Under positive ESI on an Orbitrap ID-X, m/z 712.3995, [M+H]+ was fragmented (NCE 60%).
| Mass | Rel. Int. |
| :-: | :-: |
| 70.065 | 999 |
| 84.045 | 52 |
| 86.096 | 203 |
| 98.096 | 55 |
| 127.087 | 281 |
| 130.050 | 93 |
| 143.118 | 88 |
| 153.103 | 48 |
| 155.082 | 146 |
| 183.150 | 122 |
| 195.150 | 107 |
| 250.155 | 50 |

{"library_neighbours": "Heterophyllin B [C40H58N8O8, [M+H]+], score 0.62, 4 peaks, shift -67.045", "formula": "C31H53N9O10", "name": "Gplgiagq", "smiles": "CCC(C)C(NC(=O)CNC(=O)C(CC(C)C)NC(=O)C1CCCN1C(=O)CN)C(=O)NC(C)C(=O)NCC(=O)NC(CCC(N)=O)C(=O)O"}
